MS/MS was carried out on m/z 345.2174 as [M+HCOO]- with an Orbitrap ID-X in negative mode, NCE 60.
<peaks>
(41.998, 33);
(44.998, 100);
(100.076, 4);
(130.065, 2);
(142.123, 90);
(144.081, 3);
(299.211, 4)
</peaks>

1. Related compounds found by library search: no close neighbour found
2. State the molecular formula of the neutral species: C19H28N2O
3. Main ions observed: 299.211 C19H27N2O-, 142.123 C8H16NO-, 41.998 CNO-
4. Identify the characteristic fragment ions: 41.998 = cyanate
5. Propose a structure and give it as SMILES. CCCC(CCC)C(=O)NCCc1c[nH]c2ccc(C)cc12
6. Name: N-[2-(5-methyl-1H-indol-3-yl)ethyl]-2-propylpentanamide
